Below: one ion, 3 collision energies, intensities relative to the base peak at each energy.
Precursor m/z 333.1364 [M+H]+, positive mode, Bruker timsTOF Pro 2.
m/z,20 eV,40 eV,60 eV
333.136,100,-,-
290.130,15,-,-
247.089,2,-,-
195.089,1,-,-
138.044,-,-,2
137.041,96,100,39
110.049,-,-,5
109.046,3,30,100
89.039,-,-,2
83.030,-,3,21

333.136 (C16H18FN4O3+) is most intense at low collision energy but is overtaken by 109.046 (C7H6F+) at high collision energy.
Proposed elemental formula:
C16H17FN4O3
Best-matching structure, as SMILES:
c1(C)ccc(C(=O)N2CC3COCC3(c3nnc(N)o3)C2)cc1F
